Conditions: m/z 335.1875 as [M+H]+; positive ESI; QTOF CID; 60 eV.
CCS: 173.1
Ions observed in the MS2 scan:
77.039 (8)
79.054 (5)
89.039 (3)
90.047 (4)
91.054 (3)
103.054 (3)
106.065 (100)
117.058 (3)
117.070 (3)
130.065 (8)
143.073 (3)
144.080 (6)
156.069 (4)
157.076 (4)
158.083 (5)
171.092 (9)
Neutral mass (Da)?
334.1794
What's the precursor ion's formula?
C20H23N4O+
Loss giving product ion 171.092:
C9H12N2O
Are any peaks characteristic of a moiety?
91.054 = benzyl/tropylium, 77.039 = phenyl
What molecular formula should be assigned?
C20H22N4O
What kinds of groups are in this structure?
amide, secondary amine, benzene ring, pyrazole
Please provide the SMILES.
CC(=O)Nc1ccc(CNCCc2ccc(-n3cccn3)cc2)cc1
